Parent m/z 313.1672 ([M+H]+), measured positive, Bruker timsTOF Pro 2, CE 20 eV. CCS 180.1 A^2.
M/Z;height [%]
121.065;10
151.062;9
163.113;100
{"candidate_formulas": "C14H29FO2S2 (+2.0 ppm), C17H20N4O2 (+4.2 ppm), C12H18F2N8 (-7.4 ppm); 30 CHNOPSFCl formulas within 10 ppm", "formula": "C17H20N4O2", "smiles": "COc1ccc(C(Nc2ncnc3onc(C)c23)C(C)C)cc1", "name": "N-[1-(4-methoxyphenyl)-2-methylpropyl]-3-methyl-[1,2]oxazolo[5,4-d]pyrimidin-4-amine"}
